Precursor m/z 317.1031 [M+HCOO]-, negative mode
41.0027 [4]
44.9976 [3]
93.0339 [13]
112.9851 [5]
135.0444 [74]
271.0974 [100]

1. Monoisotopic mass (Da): 272.1049
2. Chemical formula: C16H16O4
3. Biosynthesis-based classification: Shikimates and Phenylpropanoids; Flavonoids
4. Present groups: ketone; phenol; methoxy; benzene ring
5. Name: Loureirin C
6. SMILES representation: COc1cc(O)ccc1CCC(=O)c1ccc(O)cc1
7. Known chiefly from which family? Asparagaceae
8. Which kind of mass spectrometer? Orbitrap ID-X
9. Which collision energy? merged NCE 15/20/60
